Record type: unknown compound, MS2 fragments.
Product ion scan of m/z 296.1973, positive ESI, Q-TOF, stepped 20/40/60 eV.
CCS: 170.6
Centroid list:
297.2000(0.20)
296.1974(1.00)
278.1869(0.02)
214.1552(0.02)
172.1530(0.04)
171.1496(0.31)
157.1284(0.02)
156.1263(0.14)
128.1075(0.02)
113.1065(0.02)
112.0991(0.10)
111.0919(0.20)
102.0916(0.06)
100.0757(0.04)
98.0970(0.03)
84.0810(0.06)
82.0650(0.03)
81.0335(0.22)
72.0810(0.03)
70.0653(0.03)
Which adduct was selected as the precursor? [M+H]+
Any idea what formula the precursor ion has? C15H26N3O3+
MS2 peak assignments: 171.1496 C9H19N2O+, 156.1263 C8H16N2O+, 111.0919 C6H11N2+, 102.0916 C5H12NO+, 100.0757 C5H10NO+, 84.0810 C5H10N+, 81.0335 C5H5O+, 70.0653 C4H8N+
Identify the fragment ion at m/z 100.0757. C5H10NO+
Provide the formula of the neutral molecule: C15H25N3O3
DBE: 5
Inferred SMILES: CC(O)CN1CCN(CC(=O)NCc2ccco2)CC1C
